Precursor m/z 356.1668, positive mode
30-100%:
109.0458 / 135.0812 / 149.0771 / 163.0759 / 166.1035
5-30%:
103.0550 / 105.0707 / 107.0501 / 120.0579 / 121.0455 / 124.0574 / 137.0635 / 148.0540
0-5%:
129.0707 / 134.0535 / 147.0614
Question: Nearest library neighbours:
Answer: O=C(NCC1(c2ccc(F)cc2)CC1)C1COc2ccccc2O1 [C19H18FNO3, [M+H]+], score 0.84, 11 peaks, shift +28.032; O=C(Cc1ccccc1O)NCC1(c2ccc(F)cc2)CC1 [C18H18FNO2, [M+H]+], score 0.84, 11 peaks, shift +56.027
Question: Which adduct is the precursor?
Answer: [M+H]+
Question: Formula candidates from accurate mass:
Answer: C21H22FNO3 (+3.2 ppm), C14H30NO5PS (+3.6 ppm), C13H26FN3O5S (+5.1 ppm), C15H31Cl2N3S (-5.8 ppm), C16H31ClFNS2 (+7.0 ppm); 52 CHNOPSFCl formulas within 10 ppm
Question: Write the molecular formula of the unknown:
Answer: C21H22FNO3
Question: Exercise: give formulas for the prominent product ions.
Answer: 166.1035 C10H13FN+; 163.0759 C10H11O2+; 149.0771 C10H10F+; 147.0614 C10H8F+; 137.0635 C8H8FN+; 134.0535 C9H7F+; 121.0455 C8H6F+; 109.0458 C7H6F+
Question: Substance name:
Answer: N-{[1-(4-fluorophenyl)cyclopropyl]methyl}-6-methoxy-3,4-dihydro-2H-1-benzopyran-3-carboxamide
Question: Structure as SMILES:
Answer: COc1ccc2c(c1)CC(C(=O)NCC1(c3ccc(F)cc3)CC1)CO2
Question: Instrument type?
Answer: Bruker timsTOF Pro 2
Question: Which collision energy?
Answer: 40 eV
Question: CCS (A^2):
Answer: 181.7
